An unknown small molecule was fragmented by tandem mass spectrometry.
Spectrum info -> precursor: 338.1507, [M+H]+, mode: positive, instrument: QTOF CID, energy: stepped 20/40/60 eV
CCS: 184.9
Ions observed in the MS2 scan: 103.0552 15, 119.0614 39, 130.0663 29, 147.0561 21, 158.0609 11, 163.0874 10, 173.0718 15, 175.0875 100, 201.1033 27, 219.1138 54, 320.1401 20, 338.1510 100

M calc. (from [M+H]+): 338.1507 - 1.0073 = 337.1434 Da
Neutral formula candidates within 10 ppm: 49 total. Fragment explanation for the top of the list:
C12H19N9OS +0.3 ppm, 100%
C16H20FN3O4 -1.1 ppm, 100%
C19H19N3O3 +2.3 ppm, 100%
C14H20ClN7O +4.9 ppm, 100%
Result: C19H19N3O3 (+2.3 ppm, RDBE 12). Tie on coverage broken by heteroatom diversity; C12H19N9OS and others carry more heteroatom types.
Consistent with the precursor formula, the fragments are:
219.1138 C12H15N2O2+, loss of C7H5NO
201.1033 C12H13N2O+, loss of C7H7NO2
175.0875 C10H11N2O+, loss of C9H9NO2
130.0663 C9H8N+, loss of C10H12N2O3
119.0614 C7H7N2+, loss of C12H13NO3
Suggested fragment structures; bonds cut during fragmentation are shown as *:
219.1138 *CC(O)Cn1c(=O)n(CC)c2ccccc21
201.1033 *CC(*)Cn1c(=O)n(CC)c2ccccc21
175.0875 *Cn1c(=O)n(CC)c2ccccc21
Assigned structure CCn1c(=O)n(CC(O)COc2ccc(C#N)cc2)c2ccccc21; molecular formula C19H19N3O3.
